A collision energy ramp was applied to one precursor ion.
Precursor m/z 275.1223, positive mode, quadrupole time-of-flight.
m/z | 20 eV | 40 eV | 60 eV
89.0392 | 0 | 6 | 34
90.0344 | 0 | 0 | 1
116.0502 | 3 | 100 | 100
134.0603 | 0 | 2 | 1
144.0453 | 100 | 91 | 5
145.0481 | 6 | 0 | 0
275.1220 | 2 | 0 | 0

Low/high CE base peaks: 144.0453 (C9H6NO+) / 116.0502 (C8H6N+).
Adduct	[M+H]+
Fragments	144.0453 C9H6NO+, 116.0502 C8H6N+
Formula	C15H18N2OS
Name	7-(2,3-dimethylthiomorpholine-4-carbonyl)-1H-indole
Smiles	CC1SCCN(C(=O)c2cccc3cc[nH]c23)C1C
